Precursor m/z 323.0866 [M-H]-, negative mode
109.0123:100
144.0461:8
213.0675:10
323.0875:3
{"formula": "C18H16N2O2S", "fragments": "213.0675 C12H9N2O2-; 144.0461 C9H6NO-; 109.0123 C6H5S-", "smiles": "O=C(NCCSc1ccccc1)c1cc2ccccc2c(=O)[nH]1", "name": "1-oxo-N-[2-(phenylsulfanyl)ethyl]-1,2-dihydroisoquinoline-3-carboxamide", "instrument": "Bruker timsTOF Pro 2", "collision_energy": "20/40/60 eV combined", "ccs": "178.1"}
